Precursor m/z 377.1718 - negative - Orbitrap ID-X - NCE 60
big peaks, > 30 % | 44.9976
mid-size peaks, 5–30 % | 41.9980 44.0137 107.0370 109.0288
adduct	[M+HCOO]-
neutral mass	332.1736
formula	C18H24N2O4
smiles	C(C)CCOc1ccc(NC(=O)NCCC(O)c2ccoc2)cc1
